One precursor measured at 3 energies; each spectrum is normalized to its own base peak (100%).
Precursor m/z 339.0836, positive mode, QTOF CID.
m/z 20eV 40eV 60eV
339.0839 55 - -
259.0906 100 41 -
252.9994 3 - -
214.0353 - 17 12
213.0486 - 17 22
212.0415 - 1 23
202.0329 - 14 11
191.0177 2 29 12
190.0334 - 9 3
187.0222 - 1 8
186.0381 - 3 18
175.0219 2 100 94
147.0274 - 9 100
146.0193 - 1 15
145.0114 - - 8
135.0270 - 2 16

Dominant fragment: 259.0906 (C14H15N2OS+) at low energy, 147.0274 (C9H7S+) at high energy.
Question: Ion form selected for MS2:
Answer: [M+H]+
Question: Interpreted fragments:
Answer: 259.0906 C14H15N2OS+, 213.0486 C12H9N2S+, 202.0329 C11H8NOS+, 186.0381 C11H8NS+, 175.0219 C10H7OS+, 147.0274 C9H7S+, 146.0193 C9H6S+, 135.0270 C8H7S+
Question: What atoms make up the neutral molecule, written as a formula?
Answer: C15H18N2O3S2
Question: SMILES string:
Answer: CS(=O)(=O)Cc1c(C(=O)N2CCC(N)C2)sc2ccccc12
